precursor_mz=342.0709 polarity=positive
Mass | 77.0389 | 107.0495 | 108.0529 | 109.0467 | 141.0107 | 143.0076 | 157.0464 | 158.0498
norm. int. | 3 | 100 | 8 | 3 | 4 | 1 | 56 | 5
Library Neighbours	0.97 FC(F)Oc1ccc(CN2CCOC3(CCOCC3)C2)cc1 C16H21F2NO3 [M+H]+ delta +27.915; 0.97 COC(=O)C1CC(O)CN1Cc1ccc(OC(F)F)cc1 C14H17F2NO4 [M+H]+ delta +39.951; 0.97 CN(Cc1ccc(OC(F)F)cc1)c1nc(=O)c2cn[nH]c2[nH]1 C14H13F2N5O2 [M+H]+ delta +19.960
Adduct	[M+H]+
Candidate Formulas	C15H6F3N7 (-0.2 ppm), C10H12FN9S2 (-1.4 ppm), C19H16ClNOS (-1.4 ppm), C16H14ClF2NO3 (+1.7 ppm), C20H11N3OS (+3.9 ppm); 98 CHNOPSFCl formulas within 10 ppm
Formula	C16H14ClF2NO3
Precursor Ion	C16H15ClF2NO3+
Smiles	O=C(COc1ccccc1Cl)NCc1ccc(OC(F)F)cc1
Name	2-(2-chlorophenoxy)-N-{[4-(difluoromethoxy)phenyl]methyl}acetamide
Instrument	Bruker timsTOF Pro 2
Collision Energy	40 eV
Ccs	177.8
